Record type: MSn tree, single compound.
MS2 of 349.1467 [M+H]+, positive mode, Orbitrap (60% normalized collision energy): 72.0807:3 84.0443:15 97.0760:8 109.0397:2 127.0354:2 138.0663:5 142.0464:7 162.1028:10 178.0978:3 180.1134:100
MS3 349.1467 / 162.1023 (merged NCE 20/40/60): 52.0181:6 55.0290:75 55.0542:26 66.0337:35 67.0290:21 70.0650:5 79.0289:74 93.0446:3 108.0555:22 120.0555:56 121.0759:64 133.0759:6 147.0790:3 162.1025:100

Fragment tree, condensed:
C17H19F2N4O2+, minus C8H7F2NO2 gives C9H12N3+
{"formula": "C17H18F2N4O2", "smiles": "Cc1cc(OCC(=O)Nc2ccc(F)cc2F)nc(N2CCCC2)n1"}
